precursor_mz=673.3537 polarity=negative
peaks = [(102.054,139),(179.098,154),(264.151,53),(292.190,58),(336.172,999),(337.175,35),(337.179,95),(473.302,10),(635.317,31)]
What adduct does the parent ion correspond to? [2M-H]-
Anyone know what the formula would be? C17H24FN3O3
In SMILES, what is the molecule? CC(C(=O)N(C)C(C)C(=O)O)N1CCN(c2ccc(F)cc2)CC1
MS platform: Bruker timsTOF Pro 2
Collision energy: 20/40/60 eV combined
Collision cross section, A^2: 253.6
